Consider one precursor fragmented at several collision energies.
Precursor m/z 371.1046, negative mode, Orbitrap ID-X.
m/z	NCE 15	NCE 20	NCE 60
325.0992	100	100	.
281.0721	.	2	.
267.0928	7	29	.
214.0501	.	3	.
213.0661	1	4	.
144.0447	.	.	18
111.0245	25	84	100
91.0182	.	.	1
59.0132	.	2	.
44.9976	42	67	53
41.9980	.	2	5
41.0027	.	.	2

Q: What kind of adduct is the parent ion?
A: [M+HCOO]-
Q: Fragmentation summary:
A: 325.0992 C18H14FN2O3-
Q: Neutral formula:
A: C18H15FN2O3
Q: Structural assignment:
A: C(NC(=O)COc1ccc(F)cc1)c1ccnc(-c2ccco2)c1
